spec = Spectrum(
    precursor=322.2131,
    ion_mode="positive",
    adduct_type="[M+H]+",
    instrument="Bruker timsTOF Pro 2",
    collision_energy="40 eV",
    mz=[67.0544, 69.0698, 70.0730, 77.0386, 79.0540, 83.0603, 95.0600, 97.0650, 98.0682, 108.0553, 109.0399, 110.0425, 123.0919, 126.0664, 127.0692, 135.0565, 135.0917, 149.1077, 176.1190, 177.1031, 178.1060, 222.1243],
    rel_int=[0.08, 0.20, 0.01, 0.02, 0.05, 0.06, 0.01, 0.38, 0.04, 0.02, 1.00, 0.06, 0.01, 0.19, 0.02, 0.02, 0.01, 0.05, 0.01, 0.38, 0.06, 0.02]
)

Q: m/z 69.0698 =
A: C5H9+
Q: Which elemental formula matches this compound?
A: C17H27N3O3
Q: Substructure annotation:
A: amide; methoxy; pyrazole
Q: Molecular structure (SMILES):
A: COCC1(NC(=O)c2cc(C)n(C(C)C3CC3)n2)CCOCC1
